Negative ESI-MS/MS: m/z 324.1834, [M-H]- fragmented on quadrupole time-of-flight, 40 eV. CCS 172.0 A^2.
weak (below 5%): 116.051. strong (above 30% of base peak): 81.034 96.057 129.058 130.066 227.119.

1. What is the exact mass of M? 325.1903
2. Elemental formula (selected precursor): C18H22N5O-
3. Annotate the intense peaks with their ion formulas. 227.119 C14H15N2O-; 130.066 C9H8N-; 129.058 C9H7N-; 96.057 C4H6N3-; 81.034 C5H5O-
4. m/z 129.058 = C9H7N-
5. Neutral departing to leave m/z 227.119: C4H7N3
6. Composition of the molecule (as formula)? C18H23N5O
7. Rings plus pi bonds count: 10
8. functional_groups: alcohol, tertiary amine, benzene ring, indole, piperidine
9. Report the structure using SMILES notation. Cn1cnnc1CC1(O)CCCN(Cc2cccc3[nH]ccc23)C1
10. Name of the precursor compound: 1-[(1H-indol-4-yl)methyl]-3-[(4-methyl-4H-1,2,4-triazol-3-yl)methyl]piperidin-3-ol
